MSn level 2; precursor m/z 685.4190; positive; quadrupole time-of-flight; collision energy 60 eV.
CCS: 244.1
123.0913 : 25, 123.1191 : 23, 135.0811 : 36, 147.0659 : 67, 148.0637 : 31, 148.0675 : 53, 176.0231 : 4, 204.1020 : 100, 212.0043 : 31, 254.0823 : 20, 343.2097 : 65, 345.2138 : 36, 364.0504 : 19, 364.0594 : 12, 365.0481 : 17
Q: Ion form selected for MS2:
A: [2M+H]+
Q: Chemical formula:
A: C19H26N4O2
Q: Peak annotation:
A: 204.1020 C12H14NO2+; 147.0659 C7H7N4+; 135.0811 C9H11O+
Q: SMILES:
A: COc1ccc2c(c1)CCCN(C(=O)NC(C)c1cnn(C)c1C)C2
